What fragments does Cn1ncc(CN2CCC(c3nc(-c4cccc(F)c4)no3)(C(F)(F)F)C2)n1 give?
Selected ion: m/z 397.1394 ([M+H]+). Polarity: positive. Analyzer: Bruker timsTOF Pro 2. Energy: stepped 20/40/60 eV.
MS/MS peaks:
|| m/z (Th) || Relative || Annotation ||
|| 69.045 || 5 ||  ||
|| 96.056 || 100 || C4H6N3+ ||
|| 261.096 || 16 ||  ||
|| 397.140 || 64 || C17H17F4N6O+ ||
CCS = 183.8
